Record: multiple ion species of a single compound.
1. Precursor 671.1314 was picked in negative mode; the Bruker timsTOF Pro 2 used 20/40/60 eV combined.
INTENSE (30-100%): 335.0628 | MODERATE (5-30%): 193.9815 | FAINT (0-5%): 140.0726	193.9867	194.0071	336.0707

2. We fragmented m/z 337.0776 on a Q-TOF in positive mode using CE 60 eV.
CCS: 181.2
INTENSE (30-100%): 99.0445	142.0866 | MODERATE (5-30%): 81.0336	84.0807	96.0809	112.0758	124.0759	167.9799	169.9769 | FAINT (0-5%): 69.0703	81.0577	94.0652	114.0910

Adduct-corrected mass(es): 336.0693 from 671.1314 as [2M-H]-; 336.0703 from 337.0776 as [M+H]+.
Q: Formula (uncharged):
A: C16H17ClN2O2S
Q: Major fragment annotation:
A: from the [2M-H]- precursor, 335.0628 C16H16ClN2O2S-
Q: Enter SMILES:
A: s1cc(-c2cccc(Cl)c2)nc1CN1CCC(C(=O)O)CC1
